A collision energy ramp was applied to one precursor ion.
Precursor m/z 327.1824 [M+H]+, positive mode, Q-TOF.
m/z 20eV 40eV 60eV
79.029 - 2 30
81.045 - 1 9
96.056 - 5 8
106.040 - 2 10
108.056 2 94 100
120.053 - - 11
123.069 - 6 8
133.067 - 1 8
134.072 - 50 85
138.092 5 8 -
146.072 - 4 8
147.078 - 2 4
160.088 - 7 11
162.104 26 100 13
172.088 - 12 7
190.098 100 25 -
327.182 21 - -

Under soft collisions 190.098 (C10H12N3O+) leads; under hard collisions 108.056 (C5H6N3+) leads.
{"fragments": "190.098 C10H12N3O+, 172.088 C10H10N3+, 162.104 C9H12N3+, 160.088 C9H10N3+, 134.072 C7H8N3+, 108.056 C5H6N3+, 79.029 C4H3N2+", "formula": "C18H22N4O2", "smiles": "COc1ccccc1N(C)C(=O)C1CCN(c2ncccn2)CC1"}
